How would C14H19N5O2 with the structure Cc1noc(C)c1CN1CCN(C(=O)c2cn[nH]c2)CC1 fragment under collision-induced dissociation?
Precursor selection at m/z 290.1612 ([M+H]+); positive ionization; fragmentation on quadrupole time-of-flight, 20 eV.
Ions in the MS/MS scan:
MAJOR [>30%] | 110.0605 [C6H8NO+] / 181.1089 [C8H13N4O+]
MODERATE [5-30%] | 68.0502 [C4H6N+] / 87.0919 [C4H11N2+]
MINOR [<5%] | 196.1472
CCS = 173.0
